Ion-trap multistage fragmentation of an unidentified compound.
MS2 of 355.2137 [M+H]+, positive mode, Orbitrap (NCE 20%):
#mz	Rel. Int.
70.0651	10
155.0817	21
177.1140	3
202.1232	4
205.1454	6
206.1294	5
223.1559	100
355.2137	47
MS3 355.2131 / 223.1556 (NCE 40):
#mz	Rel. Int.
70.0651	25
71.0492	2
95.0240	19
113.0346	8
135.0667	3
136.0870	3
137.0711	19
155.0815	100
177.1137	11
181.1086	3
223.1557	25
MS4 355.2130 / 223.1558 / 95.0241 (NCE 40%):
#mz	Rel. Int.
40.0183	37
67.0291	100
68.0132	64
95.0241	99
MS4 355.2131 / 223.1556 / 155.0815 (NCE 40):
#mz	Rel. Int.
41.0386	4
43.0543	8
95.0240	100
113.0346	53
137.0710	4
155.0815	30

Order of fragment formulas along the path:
C20H27N4O2+, minus C9H8O gives C11H19N4O+, minus C7H16N2 gives C4H3N2O+
- Molecular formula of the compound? C20H26N4O2
- Structure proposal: CC(C)n1cnc(C(=O)NC2CCN(C(=O)CCc3ccccc3)C2)c1
- Any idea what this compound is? N-[1-(3-phenylpropanoyl)pyrrolidin-3-yl]-1-(propan-2-yl)-1H-imidazole-4-carboxamide
